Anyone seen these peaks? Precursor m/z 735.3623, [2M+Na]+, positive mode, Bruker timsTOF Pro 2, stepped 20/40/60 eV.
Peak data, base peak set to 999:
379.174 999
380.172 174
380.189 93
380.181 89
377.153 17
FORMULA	C19H24N4O3
PRECURSOR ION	C38H48N8NaO6+
